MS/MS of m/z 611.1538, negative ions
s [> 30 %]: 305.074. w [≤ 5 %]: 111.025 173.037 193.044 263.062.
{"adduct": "[2M-H]-", "formula": "C15H12F2N2O3", "smiles": "c1c(O)ccc(C(=O)Nc2ccc(F)c(NC(C)=O)c2)c1F", "name": "N-(3-acetamido-4-fluorophenyl)-2-fluoro-4-hydroxybenzamide", "instrument": "Bruker timsTOF Pro 2", "collision_energy": "40 eV", "ccs": "265.4"}
